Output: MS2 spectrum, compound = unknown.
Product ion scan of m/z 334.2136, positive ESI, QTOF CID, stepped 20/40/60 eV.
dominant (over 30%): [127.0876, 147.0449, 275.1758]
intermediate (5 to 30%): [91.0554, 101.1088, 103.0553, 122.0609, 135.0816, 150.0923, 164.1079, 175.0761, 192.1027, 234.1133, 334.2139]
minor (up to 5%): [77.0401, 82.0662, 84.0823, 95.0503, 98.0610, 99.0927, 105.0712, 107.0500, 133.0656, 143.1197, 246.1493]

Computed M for [M+H]+: 334.2136 - 1.0073 = 333.2063
Formula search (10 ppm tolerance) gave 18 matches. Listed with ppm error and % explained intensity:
C11H27N9OS +1.2 ppm, 96%
C18H27N3O3 +3.2 ppm, 100%
C13H28ClN7O +5.8 ppm, 75%
The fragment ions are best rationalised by C18H27N3O3 (delta +3.2 ppm, RDBE 7).
Taking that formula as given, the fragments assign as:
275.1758 C16H23N2O2+, loss of C2H5NO
192.1027 C11H14NO2+, loss of C7H14N2O
175.0761 C11H11O2+, loss of C7H17N3O
164.1079 C10H14NO+, loss of C8H14N2O2
150.0923 C9H12NO+, loss of C9H16N2O2
147.0449 C9H7O2+, loss of C9H21N3O
135.0816 C9H11O+, loss of C9H17N3O2
127.0876 C6H11N2O+, loss of C12H17NO2
101.1088 C5H13N2+, loss of C13H15NO3
Candidate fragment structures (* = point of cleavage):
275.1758 *C(CC(=O)N1CCC(CN)C1)c1ccccc1OCC
192.1027 *C(NC(C)=O)c1ccccc1OCC
175.0761 *C(=O)CC(*)c1ccccc1OCC
164.1079 *CC(N*)c1ccccc1OCC
Compound: CCOc1ccccc1C(CC(=O)N1CCC(CN)C1)NC(C)=O; Formula: C18H27N3O3
